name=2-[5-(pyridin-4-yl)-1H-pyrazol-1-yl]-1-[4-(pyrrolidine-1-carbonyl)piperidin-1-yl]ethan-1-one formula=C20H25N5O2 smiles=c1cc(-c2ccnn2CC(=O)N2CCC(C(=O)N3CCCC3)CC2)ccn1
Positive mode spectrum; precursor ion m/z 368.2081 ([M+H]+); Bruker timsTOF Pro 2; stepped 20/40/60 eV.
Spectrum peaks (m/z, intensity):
368.210 100 C20H26N5O2+
158.072 54 C9H8N3+
131.061 9 C8H7N2+
297.135 7 C16H17N4O2+
186.067 7 C10H8N3O+
269.140 7 C15H17N4O+
96.081 5 C6H10N+
215.094 4 C11H11N4O+
